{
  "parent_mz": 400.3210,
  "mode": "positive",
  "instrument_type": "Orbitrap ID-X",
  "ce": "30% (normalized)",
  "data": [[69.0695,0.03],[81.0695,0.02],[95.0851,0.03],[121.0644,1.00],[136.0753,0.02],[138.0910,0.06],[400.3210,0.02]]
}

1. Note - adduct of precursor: [M+H]+
2. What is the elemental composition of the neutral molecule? C26H41NO2
3. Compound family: Benzenoids / Phenol ethers
4. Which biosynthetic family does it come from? Fatty acids; Fatty amides; N-acyl amines
5. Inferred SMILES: CCCCCC=CCC=CCCCCCCCC(=O)NCc1cccc(OC)c1
6. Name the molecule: (9Z,12Z)-N-(3-Methoxybenzyl)Octadeca-9,12-Dienamide
7. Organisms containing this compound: Lepidium meyenii
